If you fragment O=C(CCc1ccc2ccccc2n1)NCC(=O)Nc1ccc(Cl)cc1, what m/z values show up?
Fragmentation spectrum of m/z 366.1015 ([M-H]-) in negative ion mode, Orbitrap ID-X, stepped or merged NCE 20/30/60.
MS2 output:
mz,intensity
183.0329,999
126.0114,561
366.1012,304
239.0823,117
142.0662,74
84.0086,34
41.9981,24
